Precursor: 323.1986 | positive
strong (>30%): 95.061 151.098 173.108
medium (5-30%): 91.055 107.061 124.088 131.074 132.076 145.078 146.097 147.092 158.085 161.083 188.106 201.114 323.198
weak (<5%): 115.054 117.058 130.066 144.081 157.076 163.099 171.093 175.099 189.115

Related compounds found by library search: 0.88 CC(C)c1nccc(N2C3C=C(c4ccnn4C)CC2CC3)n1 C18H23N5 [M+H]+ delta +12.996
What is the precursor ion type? [M+H]+
Which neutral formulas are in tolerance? C18H22N6 (+2.3 ppm), C22H26O2 (-6.1 ppm), C17H26N2O4 (+6.4 ppm), C15H26N6S (-8.2 ppm); 25 CHNOPSFCl formulas within 10 ppm
Chemical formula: C18H22N6
Going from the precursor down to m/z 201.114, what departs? C7H10N2
Give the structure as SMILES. Cn1nccc1C1=CC2CCC(C1)N2c1cc(NC2CC2)ncn1
Instrument: Bruker timsTOF Pro 2
Energy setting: 40 eV
Collision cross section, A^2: 184.6
